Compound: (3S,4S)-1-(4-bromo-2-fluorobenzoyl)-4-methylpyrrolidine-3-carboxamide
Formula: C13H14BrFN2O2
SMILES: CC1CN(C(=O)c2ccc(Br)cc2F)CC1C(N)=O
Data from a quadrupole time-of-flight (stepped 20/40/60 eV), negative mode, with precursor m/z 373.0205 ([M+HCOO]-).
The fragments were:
medium, 5-30%: [307.0092 [C13H12BrN2O2-],78.9198 [Br-],290.0011,288.9943]
strong, above 30% of base peak: [327.0135 [C13H13BrFN2O2-]]
CCS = 175.6
